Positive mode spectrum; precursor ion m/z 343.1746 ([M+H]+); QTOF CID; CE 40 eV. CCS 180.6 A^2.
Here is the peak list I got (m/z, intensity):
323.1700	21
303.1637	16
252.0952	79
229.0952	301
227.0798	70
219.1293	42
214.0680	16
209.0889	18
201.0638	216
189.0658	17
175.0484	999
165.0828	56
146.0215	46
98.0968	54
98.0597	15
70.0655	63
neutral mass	342.1667
precursor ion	C16H22F3N4O+
fragments	252.0952 C12H12F2N3O+; 229.0952 C11H12F3N2+; 227.0798 C11H10F3N2+; 201.0638 C9H8F3N2+; 175.0484 C7H6F3N2+; 165.0828 C9H10FN2+; 98.0968 C6H12N+; 70.0655 C4H8N+
formula	C16H21F3N4O
rdbe	7
groups	amide; secondary amine; aniline nitrogen; pyridine; piperidine; trifluoromethyl
name	2-(cyclopropylamino)-N-{1-[5-(trifluoromethyl)pyridin-2-yl]piperidin-4-yl}acetamide
smiles	c1cc(N2CCC(NC(=O)CNC3CC3)CC2)ncc1C(F)(F)F
